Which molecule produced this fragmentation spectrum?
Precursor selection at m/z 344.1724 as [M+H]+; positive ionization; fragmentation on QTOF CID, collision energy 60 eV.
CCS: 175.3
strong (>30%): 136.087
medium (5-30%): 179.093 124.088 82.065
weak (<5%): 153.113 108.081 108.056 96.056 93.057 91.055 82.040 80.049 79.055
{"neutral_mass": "343.1644", "fragments": "179.093 C8H11N4O+; 136.087 C7H10N3+; 124.088 C6H10N3+", "formula": "C17H21N5O3", "rdbe": "10", "groups": "urea; benzene ring", "smiles": "c12nnc(CNC(=O)NCC3COc4ccccc4O3)n1CCCC2"}
